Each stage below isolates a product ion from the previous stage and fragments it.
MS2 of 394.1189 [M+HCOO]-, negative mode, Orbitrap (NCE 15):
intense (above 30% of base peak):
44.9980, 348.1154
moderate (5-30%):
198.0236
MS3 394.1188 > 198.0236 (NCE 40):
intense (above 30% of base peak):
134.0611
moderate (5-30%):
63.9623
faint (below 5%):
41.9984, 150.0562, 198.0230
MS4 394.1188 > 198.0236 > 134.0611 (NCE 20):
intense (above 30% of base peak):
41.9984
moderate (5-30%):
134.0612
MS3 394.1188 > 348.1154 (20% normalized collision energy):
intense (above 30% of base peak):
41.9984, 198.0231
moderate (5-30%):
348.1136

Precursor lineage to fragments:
C16H20N5O5S- -(C8H12N4O2)-> C8H8NO3S- -(O2S)-> C8H8NO-
C16H20N5O5S- -(CH2O2)-> C15H18N5O3S-
Which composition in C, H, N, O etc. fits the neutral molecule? C15H19N5O3S. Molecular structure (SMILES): Cc1ccc(S(=O)(=O)N2CCCC2c2nncn2C)cc1C(N)=O.
